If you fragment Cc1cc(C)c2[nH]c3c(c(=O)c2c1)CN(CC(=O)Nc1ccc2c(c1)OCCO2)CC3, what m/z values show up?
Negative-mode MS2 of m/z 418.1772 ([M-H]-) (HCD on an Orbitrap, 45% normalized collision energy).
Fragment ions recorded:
(150.0201 3) C7H4NO3-,
(177.0674 5) C9H9N2O2-,
(179.0466 27) C8H7N2O3-,
(186.0929 5) C12H12NO-,
(198.0929 32) C13H12NO-,
(200.1086 3) C13H14NO-,
(207.0779 100) C10H11N2O3-,
(227.1198 2) C14H15N2O-,
(239.1196 12) C15H15N2O-,
(241.1352 29) C15H17N2O-,
(267.1144 6) C16H15N2O2-,
(418.1782 6) C24H24N3O4-
